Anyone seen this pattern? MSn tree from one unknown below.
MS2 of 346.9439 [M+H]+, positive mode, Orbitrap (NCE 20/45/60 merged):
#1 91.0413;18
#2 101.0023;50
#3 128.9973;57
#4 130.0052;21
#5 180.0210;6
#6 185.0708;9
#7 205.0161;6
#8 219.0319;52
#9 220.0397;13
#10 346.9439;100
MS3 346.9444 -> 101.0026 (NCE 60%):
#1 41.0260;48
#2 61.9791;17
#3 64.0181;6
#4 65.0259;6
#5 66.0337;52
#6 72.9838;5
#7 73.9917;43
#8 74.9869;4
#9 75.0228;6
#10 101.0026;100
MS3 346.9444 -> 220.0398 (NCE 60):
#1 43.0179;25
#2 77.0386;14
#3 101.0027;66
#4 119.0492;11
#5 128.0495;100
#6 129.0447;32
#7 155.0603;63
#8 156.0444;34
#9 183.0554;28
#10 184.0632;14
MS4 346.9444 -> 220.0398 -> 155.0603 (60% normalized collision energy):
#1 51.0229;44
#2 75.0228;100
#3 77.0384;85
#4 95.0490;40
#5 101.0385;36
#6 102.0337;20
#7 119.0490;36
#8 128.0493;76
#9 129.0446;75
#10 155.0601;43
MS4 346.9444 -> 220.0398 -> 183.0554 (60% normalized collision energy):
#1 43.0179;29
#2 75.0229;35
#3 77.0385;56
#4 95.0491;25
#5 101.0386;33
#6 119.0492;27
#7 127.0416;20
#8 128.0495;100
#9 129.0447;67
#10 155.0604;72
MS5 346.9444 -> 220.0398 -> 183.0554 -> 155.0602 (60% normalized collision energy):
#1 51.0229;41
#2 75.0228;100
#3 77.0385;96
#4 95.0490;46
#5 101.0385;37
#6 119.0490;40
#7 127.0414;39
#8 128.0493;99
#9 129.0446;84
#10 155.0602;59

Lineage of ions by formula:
C11H9ClIN2O+ -(I)-> C11H9ClN2O+ -(CH2ClO)-> C10H7N2+
C11H9ClIN2O+ -(I)-> C11H9ClN2O+ -(ClH2)-> C11H7N2O+ -(CO)-> C10H7N2+
{"formula": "C11H8ClIN2O", "smiles": "Cc1nc(I)ccc1Oc1ccnc(Cl)c1"}
